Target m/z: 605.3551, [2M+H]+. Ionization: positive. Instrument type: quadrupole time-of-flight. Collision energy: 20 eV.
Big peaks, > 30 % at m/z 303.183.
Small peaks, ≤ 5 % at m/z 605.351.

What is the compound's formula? C16H22N4O2
Annotated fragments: 303.183 C16H23N4O2+
